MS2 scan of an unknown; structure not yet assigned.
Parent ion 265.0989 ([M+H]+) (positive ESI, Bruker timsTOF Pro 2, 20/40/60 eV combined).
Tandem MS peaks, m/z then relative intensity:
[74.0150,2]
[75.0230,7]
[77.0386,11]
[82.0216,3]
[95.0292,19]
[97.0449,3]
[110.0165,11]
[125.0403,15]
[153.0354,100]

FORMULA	C13H13FN2O3
SMILES	c1(F)cc(C(=O)NCc2cc(C)on2)ccc1OC
